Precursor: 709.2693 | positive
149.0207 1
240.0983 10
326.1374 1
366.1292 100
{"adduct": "[2M+Na]+", "formula": "C17H20F3NO3", "precursor_ion": "C34H40F6N2NaO6+", "smiles": "CC(C)(CNC(=O)C1CCC1C(=O)O)c1ccc(C(F)(F)F)cc1", "instrument": "Bruker timsTOF Pro 2", "collision_energy": "40 eV", "ccs": "241.0"}
